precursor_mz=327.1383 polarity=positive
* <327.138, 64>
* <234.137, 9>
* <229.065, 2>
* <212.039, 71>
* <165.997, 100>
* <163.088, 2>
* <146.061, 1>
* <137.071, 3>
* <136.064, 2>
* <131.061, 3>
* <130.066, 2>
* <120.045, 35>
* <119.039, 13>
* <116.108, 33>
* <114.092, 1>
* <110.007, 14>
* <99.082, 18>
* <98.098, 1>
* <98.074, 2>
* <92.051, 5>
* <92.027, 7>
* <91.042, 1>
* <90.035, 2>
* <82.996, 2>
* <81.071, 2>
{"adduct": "[M+H]+", "neutral_mass": "326.1300", "candidate_formulas": "C12H20F6O3 (-2.0 ppm), C13H16F2N6O2 (+2.3 ppm), C15H22N2O4S (+3.1 ppm), C11H22N2O9 (-4.6 ppm), C8H14F4N10 (-8.8 ppm); 54 CHNOPSFCl formulas within 10 ppm", "formula": "C15H22N2O4S", "fragments": "212.039 C9H10NO3S+, 165.997 C7H4NO2S+, 120.045 C7H6NO+, 116.108 C6H14NO+, 99.082 C6H11O+", "smiles": "CCS(=O)(=O)Nc1ccccc1C(=O)NC(C)C1CCCO1", "instrument": "Bruker timsTOF Pro 2", "collision_energy": "20/40/60 eV combined", "ccs": "169.3"}
